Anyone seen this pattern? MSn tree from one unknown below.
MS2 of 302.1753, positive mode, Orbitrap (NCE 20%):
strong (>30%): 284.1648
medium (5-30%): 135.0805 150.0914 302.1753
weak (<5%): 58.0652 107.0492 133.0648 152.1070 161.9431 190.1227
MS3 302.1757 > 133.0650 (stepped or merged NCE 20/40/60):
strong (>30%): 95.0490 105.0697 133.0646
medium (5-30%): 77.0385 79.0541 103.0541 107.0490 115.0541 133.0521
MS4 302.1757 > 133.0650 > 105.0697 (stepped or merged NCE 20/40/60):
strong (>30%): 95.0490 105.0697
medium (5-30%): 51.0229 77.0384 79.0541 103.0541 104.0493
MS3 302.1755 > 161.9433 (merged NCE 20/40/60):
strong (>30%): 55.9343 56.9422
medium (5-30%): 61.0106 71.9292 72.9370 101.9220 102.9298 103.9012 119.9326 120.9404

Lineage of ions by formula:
C18H24NO3+ -(C9H15NO2)-> C9H9O+ -(CO)-> C8H9+
ADDUCT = [M+H]+
FORMULA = C18H23NO3
SMILES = CC(COc1ccccc1)NC(C)C(O)c1ccc(O)cc1
NAME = isoxsuprine
